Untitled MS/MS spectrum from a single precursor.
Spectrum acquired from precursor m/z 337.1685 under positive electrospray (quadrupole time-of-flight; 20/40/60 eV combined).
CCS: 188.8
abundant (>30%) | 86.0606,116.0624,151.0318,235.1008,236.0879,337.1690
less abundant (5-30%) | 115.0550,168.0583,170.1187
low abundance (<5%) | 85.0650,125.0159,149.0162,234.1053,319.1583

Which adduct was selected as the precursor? [M+H]+. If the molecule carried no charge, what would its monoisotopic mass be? 336.1605. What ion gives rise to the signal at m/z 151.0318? C9H8Cl+. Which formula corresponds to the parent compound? C18H25ClN2O2. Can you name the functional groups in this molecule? amide; benzene ring; aryl chloride. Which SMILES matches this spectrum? C(=O)(NCCCC(=O)NC1CC1c1ccccc1Cl)C(C)(C)C.
